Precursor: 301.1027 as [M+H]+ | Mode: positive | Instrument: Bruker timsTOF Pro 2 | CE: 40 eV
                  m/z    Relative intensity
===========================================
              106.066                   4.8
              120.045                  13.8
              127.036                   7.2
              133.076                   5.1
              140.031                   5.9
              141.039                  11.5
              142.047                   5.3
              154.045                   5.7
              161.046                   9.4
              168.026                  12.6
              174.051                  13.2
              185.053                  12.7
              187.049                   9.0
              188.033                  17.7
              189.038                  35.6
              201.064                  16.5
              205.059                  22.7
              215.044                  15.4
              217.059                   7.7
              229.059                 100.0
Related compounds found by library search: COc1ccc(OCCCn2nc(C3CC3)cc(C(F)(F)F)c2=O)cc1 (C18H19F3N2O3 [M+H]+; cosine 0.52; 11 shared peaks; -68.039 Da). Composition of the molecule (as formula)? C11H11F3N6O. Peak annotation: 215.044 C9H6F3N2O+, 205.059 C8H8F3N2O+, 201.064 C9H8F3N2+, 188.033 C8H5F3NO+, 120.045 C7H6NO+. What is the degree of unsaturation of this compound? 8. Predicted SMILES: Cn1nnc(Cn2nc(C3CC3)cc(C(F)(F)F)c2=O)n1.
